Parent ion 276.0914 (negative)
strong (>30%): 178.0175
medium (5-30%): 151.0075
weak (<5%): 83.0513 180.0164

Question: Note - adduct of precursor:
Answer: [M-H]-
Question: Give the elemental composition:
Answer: C14H16ClN3O
Question: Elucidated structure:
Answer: OC1CCCC1CNc1ccc2cc(Cl)cnc2n1
Question: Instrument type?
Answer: Bruker timsTOF Pro 2
Question: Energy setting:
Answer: 40 eV
Question: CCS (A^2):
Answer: 166.2
